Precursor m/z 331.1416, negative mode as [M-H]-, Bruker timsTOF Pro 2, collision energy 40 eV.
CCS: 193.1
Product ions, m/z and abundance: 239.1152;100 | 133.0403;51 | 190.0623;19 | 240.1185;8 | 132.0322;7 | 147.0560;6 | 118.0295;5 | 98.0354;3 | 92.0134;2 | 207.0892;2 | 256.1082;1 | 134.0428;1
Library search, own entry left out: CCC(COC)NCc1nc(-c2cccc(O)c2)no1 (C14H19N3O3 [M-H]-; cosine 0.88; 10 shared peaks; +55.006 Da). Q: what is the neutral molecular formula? C16H20N4O4. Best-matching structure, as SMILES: COC(=O)N1CCC(NCc2nc(-c3cccc(O)c3)no2)CC1. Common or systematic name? methyl 4-({[3-(3-hydroxyphenyl)-1,2,4-oxadiazol-5-yl]methyl}amino)piperidine-1-carboxylate.
